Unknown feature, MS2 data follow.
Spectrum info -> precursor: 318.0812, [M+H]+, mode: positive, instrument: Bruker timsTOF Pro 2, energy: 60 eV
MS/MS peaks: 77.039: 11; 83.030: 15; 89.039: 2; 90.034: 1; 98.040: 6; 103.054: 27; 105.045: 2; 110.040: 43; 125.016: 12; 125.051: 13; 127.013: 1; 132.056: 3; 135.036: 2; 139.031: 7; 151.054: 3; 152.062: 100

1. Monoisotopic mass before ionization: 317.0731
2. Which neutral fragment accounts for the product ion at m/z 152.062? C9H7ClO
3. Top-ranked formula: C16H13ClFN3O
4. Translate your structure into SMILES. O=C(CCc1ccccc1Cl)Nc1nc2ccc(F)cc2[nH]1
